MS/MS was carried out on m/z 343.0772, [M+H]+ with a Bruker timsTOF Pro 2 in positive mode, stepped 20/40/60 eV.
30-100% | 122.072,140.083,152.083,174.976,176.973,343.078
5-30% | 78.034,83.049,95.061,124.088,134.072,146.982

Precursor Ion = C14H14ClF2N4O2+
Formula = C14H13ClF2N4O2
Groups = amide; benzene ring; aryl fluoride; aryl chloride
Smiles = O=C(NCC1CCOC1c1ncn[nH]1)c1c(F)ccc(F)c1Cl
Name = 2-chloro-3,6-difluoro-N-{[(2S,3S)-2-(1H-1,2,4-triazol-5-yl)oxolan-3-yl]methyl}benzamide
